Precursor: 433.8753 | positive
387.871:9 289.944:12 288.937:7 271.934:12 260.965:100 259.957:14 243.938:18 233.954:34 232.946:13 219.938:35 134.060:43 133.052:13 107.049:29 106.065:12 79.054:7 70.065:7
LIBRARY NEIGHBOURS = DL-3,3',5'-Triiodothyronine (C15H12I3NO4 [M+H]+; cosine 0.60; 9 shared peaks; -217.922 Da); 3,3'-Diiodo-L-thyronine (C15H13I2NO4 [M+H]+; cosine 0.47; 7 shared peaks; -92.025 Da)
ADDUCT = [M+H]+
FORMULA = C9H9I2NO3
PRECURSOR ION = C9H10I2NO3+
FRAGMENTS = 260.965 C8H8INO+, 233.954 C7H7IO+, 219.938 C6H5IO+
SMILES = NC(Cc1cc(I)c(O)c(I)c1)C(=O)O
NAME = 3,5-Diiodo-L-tyrosine
REPORTED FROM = Homo sapiens
INSTRUMENT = Orbitrap ID-X
COLLISION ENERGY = NCE 60%
